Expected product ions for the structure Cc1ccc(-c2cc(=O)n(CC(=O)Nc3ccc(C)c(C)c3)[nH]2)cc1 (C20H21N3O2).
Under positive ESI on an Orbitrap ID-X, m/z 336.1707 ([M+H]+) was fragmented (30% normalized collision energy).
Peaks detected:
STRONG: 187.087 [C11H11N2O+]
MEDIUM: 215.082 [C12H11N2O2+]	122.096 [C8H12N+]
WEAK: 160.076 [C10H10NO+]	159.092 [C10H11N2+]
